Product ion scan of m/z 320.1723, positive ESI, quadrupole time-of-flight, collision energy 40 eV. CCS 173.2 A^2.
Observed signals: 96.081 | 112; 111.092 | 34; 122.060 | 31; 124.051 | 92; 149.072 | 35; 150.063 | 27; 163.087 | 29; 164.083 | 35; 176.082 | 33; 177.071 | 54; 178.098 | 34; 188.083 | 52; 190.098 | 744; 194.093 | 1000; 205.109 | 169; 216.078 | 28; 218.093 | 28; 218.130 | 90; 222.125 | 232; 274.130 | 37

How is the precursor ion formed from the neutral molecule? [M+H]+. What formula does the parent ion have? C15H22N5O3+. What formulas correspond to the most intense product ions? 222.125 C11H16N3O2+; 194.093 C9H12N3O2+; 190.098 C10H12N3O+; 124.051 C5H6N3O+; 96.081 C6H10N+. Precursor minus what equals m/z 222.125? C4H6N2O. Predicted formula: C15H21N5O3. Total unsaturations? 8. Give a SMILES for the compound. CCOc1cc(N2CCCC(O)(Cc3nc(C)no3)C2)ncn1.
